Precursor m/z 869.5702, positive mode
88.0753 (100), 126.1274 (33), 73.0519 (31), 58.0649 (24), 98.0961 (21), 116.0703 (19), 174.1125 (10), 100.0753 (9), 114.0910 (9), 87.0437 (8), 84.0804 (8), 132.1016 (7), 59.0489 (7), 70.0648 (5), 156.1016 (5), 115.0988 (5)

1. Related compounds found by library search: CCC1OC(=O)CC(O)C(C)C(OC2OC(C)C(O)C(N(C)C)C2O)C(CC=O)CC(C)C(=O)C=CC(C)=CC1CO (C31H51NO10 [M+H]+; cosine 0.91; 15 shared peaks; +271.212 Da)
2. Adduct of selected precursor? [M+H]+
3. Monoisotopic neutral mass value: 868.5660
4. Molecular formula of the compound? C46H80N2O13
5. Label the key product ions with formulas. 174.1125 C8H16NO3+; 126.1274 C8H16N+; 116.0703 C5H10NO2+; 114.0910 C6H12NO+; 100.0753 C5H10NO+; 98.0961 C6H12N+; 88.0753 C4H10NO+; 58.0649 C3H8N+
6. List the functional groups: lactone; ketone; alcohol; methoxy; tertiary amine; piperidine
7. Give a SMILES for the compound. CCC1OC(=O)CC(O)C(C)C(OC2OC(C)C(O)C(N(C)C)C2O)C(CCN2CC(C)CC(C)C2)CC(C)C(=O)C=CC(C)=CC1COC1OC(C)C(O)C(OC)C1OC
8. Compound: Tilmicosin
9. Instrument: Orbitrap ID-X
10. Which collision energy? NCE 60%
